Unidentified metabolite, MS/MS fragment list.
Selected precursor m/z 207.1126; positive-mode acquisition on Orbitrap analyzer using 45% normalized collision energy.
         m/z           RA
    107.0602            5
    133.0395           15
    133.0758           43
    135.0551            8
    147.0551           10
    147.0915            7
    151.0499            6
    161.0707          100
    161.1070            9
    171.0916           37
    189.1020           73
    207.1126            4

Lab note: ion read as [M+H]+, so M = 207.1126 - 1.0073 = 206.1053 Da.
Only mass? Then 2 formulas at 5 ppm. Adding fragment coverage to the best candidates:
C11H14N2O2 -1.0 ppm, 88%
C6H15ClN6 +3.2 ppm, 0%
For C11H14N2O2, m/z 189.1020 corresponds to C11H13N2O+; C6H15ClN6 offers no such fragment.
Scoring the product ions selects C11H14N2O2 (mass error -1.0 ppm, RDBE 6).
Diagnostic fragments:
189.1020 C11H13N2O+, loss of water (H2O)
171.0916 C11H11N2+, loss of two waters (H4O2)
161.1070 C10H13N2+, loss of formic acid (or H2O + CO) (CH2O2)
161.0707 C9H9N2O+, loss of C2H6O
147.0915 C9H11N2+, loss of C2H4O2
147.0551 C8H7N2O+, loss of C3H8O
135.0551 C7H7N2O+, loss of C4H8O
133.0758 C8H9N2+, loss of C3H6O2 (methyl acetate or propionic acid)
133.0395 C7H5N2O+, loss of C4H10O
Q: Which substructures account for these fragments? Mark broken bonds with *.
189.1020 *C(=O)c1cccnc1N1CCCCC1
161.1070 *c1cccnc1N1CCCCC1
Final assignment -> 2-Piperidinonicotinic acid, C11H14N2O2, O=C(O)c1cccnc1N1CCCCC1
